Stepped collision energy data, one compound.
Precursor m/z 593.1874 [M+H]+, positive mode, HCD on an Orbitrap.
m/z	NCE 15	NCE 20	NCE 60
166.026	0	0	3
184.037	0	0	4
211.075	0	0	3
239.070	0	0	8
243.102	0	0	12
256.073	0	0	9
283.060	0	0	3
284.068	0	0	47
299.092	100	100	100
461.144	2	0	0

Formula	C28H32O14
Np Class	Shikimates and Phenylpropanoids / Isoflavonoids / Isoflavones
Smiles	COc1ccc(-c2coc3cc(OC4OC(COC5OCC(O)(CO)C5O)C(O)C(O)C4O)c(OC)cc3c2=O)cc1
Main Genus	Glycosmis
